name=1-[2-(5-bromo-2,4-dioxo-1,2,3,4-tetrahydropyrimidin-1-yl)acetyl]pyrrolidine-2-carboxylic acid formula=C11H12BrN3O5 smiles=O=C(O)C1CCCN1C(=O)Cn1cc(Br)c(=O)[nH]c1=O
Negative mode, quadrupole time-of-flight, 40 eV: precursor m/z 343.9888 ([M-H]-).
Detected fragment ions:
78.9197 <27> Br-, 188.9305 <100> C4H2BrN2O2-, 228.9255 <12> C6H2BrN2O3-.
